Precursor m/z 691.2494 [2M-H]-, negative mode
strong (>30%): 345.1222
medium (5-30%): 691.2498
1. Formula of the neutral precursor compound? C17H14N8O
2. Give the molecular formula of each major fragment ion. 345.1222 C17H13N8O-
3. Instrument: Bruker timsTOF Pro 2
4. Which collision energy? 20 eV
5. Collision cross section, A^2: 269.4
